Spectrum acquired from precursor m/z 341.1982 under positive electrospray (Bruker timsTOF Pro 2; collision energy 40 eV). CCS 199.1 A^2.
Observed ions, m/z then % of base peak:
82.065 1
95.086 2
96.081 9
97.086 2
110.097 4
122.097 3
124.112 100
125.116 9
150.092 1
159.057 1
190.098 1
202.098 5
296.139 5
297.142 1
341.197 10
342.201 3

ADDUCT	[M+H]+
CANDIDATE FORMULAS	C17H29N2O3P (-1.9 ppm), C19H24N4O2 (+2.9 ppm), C9H22F2N10O2 (+4.1 ppm), C11H29ClN8S (-4.5 ppm), C24H24N2 (-8.9 ppm); 36 CHNOPSFCl formulas within 10 ppm
FORMULA	C19H24N4O2
NEUTRAL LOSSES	C2H7N (dimethylamine or ethylamine) to 296.139
SMILES	CN(C)C(=O)c1cccc(-c2noc(C34CCCN(CCC3)C4)n2)c1
